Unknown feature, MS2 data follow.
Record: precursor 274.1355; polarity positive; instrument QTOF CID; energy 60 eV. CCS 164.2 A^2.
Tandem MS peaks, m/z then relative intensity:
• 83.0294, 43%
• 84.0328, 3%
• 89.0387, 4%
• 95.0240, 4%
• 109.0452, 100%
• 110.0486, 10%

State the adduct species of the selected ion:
[M+H]+
Chemical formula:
C15H16FN3O
Any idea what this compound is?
N-cyclobutyl-N-[(2-fluorophenyl)methyl]-1H-pyrazole-3-carboxamide
Candidate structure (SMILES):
O=C(c1cc[nH]n1)N(Cc1ccccc1F)C1CCC1
